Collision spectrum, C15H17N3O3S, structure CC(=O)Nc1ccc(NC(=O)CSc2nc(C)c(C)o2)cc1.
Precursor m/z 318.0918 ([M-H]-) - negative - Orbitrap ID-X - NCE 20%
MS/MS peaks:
dominant (above 30% of base peak) | 244.1081
intermediate (5-30%) | 111.0557 / 128.0169 / 174.0665 / 282.0089 / 318.0907
minor (below 5%) | 126.0108 / 127.0143 / 175.0504 / 206.0274
